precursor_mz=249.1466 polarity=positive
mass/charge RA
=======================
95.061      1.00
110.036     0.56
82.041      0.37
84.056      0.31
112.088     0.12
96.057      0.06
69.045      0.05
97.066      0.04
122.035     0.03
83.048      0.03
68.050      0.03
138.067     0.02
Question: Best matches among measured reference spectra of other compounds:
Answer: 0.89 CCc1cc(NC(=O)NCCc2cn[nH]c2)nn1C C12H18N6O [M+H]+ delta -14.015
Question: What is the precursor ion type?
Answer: [M+H]+
Question: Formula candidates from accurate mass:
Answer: C13H19F3O (+2.1 ppm), C11H16N6O (+3.1 ppm), C11H24N2S2 (+5.0 ppm), C16H18F2 (+6.7 ppm), C10H20N2O5 (+8.5 ppm); 11 CHNOPSFCl formulas within 10 ppm
Question: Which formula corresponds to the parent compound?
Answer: C11H16N6O
Question: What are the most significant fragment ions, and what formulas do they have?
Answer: 112.088 C5H10N3+, 110.036 C4H4N3O+, 95.061 C5H7N2+, 84.056 C3H6N3+, 82.041 C3H4N3+
Question: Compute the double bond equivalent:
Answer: 7
Question: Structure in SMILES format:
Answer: CCn1ccc(NC(=O)NCCc2cn[nH]c2)n1
Question: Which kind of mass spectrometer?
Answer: Bruker timsTOF Pro 2
Question: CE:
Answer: 60 eV
Question: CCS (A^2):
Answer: 156.9
